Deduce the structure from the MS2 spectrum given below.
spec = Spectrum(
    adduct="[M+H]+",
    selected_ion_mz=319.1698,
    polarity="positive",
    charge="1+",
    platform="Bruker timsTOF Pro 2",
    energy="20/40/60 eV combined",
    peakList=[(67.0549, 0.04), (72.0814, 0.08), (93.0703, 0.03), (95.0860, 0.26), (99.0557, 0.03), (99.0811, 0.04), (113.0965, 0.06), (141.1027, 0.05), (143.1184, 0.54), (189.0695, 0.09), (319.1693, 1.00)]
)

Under [M+H]+, neutral M equals 319.1698 - 1.0073 = 318.1625 Da.
At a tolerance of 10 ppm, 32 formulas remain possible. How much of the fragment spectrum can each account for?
C12H20F2N6O2 +3.0 ppm, 89%
C14H26N2O4S +3.8 ppm, 97%
C11H22N6O5 -8.3 ppm, 89%
Evidence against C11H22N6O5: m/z 189.0695 is matched only by C7H13N2O2S+ from C14H26N2O4S.
Given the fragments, C14H26N2O4S is the most plausible formula (+3.8 ppm; RDBE 3).
Top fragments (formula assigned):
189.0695 C7H13N2O2S+, loss of C7H14O2
143.1184 C7H15N2O+, loss of C7H12O3S
141.1027 C7H13N2O+, loss of C7H14O3S
113.0965 C7H13O+, loss of C7H14N2O3S
99.0811 C6H11O+, loss of C8H16N2O3S
95.0860 C7H11+, loss of C7H16N2O4S
93.0703 C7H9+, loss of C7H18N2O4S
72.0814 C4H10N+, loss of C10H17NO4S
67.0549 C5H7+, loss of C9H20N2O4S
So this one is 1-(3,3-dimethyloxolan-2-yl)-N-[2-oxo-1-(propan-2-yl)pyrrolidin-3-yl]methanesulfonamide, C14H26N2O4S, with SMILES CC(C)N1CCC(NS(=O)(=O)CC2OCCC2(C)C)C1=O.
